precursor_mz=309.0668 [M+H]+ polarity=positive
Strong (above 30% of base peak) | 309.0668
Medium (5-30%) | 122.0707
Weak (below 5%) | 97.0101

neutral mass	308.0596
formula	C14H14Cl2N4
fragments	122.0707 C6H8N3+
smiles	Clc1ccc(N2CCN(c3cnccn3)CC2)cc1Cl
instrument	Orbitrap ID-X
collision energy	NCE 20%
